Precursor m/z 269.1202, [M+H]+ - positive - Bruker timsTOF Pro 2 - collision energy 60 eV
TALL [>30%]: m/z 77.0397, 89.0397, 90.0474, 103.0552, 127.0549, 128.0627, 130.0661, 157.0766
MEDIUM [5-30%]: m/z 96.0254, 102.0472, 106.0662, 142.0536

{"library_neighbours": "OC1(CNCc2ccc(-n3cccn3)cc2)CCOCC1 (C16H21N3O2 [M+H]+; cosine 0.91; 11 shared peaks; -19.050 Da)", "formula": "C15H13FN4", "fragments": "157.0766 C10H9N2+; 142.0536 C9H6N2+; 106.0662 C7H8N+; 96.0254 C5H3FN+; 89.0397 C7H5+; 77.0397 C6H5+", "smiles": "Fc1ccc(NCc2ccc(-n3cccn3)cc2)nc1"}
